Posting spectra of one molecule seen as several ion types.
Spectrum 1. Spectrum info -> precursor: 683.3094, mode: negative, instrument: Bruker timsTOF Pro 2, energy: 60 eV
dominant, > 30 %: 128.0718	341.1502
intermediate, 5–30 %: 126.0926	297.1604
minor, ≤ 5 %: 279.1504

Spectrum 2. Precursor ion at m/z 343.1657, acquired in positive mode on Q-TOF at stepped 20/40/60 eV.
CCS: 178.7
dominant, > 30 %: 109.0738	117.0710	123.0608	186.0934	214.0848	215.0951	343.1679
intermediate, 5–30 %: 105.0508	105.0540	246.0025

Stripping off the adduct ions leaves 342.1583 from 683.3094 as [2M-H]-, 342.1584 from 343.1657 as [M+H]+.
formula	C19H22N2O4
fragments	from the [M+H]+ precursor, 215.0951 C13H13NO2+, 186.0934 C12H12NO+
smiles	C(CCC(=O)N1CCCC(C(=O)O)C1)c1ncc(-c2ccccc2)o1
name	1-[4-(5-phenyl-1,3-oxazol-2-yl)butanoyl]piperidine-3-carboxylic acid
